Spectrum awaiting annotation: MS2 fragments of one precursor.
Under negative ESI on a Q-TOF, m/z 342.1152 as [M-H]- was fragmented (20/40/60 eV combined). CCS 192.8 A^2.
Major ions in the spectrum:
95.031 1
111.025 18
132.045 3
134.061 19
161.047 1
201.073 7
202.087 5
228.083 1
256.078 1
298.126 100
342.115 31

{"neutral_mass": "343.1220", "fragments": "298.126 C18H17FNO2-, 202.087 C12H12NO2-, 201.073 C13H10FO-, 134.061 C8H8NO-, 111.025 C6H4FO-", "formula": "C19H18FNO4", "groups": "carboxylic acid; amide; benzene ring; aryl fluoride", "smiles": "Cc1cc(CNC(=O)C2(C(=O)O)CC2)ccc1Oc1ccc(F)cc1", "name": "1-({[4-(4-fluorophenoxy)-3-methylphenyl]methyl}carbamoyl)cyclopropane-1-carboxylic acid"}
